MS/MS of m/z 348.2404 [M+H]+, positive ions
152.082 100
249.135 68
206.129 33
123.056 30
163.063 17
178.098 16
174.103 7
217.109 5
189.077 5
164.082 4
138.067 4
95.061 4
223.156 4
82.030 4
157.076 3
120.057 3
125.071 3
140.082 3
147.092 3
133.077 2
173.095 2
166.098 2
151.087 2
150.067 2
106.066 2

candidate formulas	C18H29N5O2 (+2.9 ppm), C17H33NO6 (+6.7 ppm), C15H33N5O2S (-6.8 ppm), C13H27F2N9 (-7.6 ppm), C15H30F5N3 (-8.3 ppm); 13 CHNOPSFCl formulas within 10 ppm
formula	C18H29N5O2
fragments	249.135 C12H17N4O2+, 206.129 C11H16N3O+, 178.098 C9H12N3O+, 152.082 C7H10N3O+, 123.056 C6H7N2O+
rdbe	7
groups	methoxy, urea, piperidine, pyrimidine
smiles	C1CCCCC1NC(=O)NC1CCN(c2cc(C)nc(OC)n2)CC1
name	1-cyclohexyl-3-[1-(2-methoxy-6-methylpyrimidin-4-yl)piperidin-4-yl]urea
instrument	Bruker timsTOF Pro 2
collision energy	60 eV
ccs	195.7
